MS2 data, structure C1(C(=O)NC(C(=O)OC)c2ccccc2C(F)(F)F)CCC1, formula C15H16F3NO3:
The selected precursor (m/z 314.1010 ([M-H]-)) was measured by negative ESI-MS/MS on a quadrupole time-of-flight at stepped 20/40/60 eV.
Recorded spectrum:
133.033 26
134.029 9
145.028 6
156.043 7
177.023 12
186.019 7
189.020 8
192.046 75
194.080 7
195.068 32
254.045 16
254.083 100
